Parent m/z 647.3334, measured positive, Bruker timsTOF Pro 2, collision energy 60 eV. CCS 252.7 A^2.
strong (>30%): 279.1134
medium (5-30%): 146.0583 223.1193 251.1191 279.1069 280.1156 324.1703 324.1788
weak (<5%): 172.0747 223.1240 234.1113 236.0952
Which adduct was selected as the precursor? [2M+H]+. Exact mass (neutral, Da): 323.1634. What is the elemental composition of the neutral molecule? C19H21N3O2. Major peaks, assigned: 324.1703 C19H22N3O2+, 279.1134 C17H15N2O2+, 251.1191 C16H15N2O+, 223.1240 C15H15N2+, 146.0583 C9H8NO+. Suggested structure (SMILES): CCNC(=O)c1ccc(C)c(NC(=O)c2ccnc(C3CC3)c2)c1.
